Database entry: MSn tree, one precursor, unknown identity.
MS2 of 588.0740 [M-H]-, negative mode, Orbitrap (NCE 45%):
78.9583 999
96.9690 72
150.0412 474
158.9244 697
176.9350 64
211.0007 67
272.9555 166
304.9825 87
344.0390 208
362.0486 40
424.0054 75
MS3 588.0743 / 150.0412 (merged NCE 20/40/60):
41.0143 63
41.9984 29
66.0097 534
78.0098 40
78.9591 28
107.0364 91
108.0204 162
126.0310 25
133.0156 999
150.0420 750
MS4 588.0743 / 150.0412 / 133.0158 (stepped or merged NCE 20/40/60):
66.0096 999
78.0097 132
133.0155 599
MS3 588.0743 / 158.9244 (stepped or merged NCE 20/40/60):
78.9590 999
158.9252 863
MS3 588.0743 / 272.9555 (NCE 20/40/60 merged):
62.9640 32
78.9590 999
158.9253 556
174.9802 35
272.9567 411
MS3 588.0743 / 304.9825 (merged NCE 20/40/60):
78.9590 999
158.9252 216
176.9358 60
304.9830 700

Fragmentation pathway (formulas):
C16H24N5O15P2-, minus C16H23N5O9 gives HO6P2-
Question: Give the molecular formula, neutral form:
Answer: C16H25N5O15P2
Question: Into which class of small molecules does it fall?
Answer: Nucleosides, nucleotides, and analogues / Purine nucleotides
Question: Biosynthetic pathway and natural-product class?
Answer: Carbohydrates; Nucleosides; Purine nucleos(t)ides
Question: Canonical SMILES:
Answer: CC1OC(OP(=O)(O)OP(=O)(O)OCC2OC(n3cnc4c(=O)nc(N)[nH]c43)C(O)C2O)C(O)C(O)C1O
Question: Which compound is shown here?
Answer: GDP-L-fucose
Question: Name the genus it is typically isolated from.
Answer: Homo
